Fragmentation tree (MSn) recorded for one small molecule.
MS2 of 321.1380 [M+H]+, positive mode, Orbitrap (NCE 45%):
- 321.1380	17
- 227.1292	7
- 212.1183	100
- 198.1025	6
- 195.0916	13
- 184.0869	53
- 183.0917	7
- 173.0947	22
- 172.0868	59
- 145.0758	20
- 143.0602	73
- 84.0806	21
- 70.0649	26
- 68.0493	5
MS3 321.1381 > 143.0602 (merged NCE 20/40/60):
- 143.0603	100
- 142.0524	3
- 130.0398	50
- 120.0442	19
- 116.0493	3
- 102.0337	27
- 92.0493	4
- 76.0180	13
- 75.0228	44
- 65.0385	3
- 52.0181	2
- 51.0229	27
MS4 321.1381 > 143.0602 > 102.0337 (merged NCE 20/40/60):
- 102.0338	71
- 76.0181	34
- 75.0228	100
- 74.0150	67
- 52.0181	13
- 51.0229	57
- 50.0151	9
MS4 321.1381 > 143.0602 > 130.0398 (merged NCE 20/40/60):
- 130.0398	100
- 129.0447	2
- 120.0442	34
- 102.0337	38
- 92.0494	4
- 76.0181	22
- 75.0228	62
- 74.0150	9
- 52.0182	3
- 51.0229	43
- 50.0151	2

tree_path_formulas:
C15H21N4O2S+ -(C6H14N2O2S)-> C9H7N2+ -(C2H3N)-> C7H4N+
What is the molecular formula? C15H20N4O2S
Annotated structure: Cc1nc2ccccc2nc1N1CCC(N(C)S(C)(=O)=O)C1
